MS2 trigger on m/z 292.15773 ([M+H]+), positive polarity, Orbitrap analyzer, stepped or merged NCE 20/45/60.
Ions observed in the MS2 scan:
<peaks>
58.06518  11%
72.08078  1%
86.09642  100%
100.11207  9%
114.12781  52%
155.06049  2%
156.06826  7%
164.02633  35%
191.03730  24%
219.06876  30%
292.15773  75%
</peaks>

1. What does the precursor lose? C4H11N (diethylamine) to 219.06876
2. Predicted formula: C16H22ClN3
3. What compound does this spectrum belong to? AQ-13 free base
4. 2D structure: C(CCN(CC)CC)Nc1ccnc2cc(Cl)ccc12
